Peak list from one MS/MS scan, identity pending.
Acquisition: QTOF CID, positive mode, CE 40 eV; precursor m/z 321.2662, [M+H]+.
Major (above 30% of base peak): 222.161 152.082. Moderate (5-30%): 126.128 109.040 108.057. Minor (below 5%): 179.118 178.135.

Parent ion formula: C18H33N4O+. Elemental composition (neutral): C18H32N4O. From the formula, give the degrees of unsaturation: 5. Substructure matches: amide, tertiary amine, piperidine, pyrazole. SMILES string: CCC(CC)n1nc(C(=O)NCCN2CCCCC2C)cc1C.
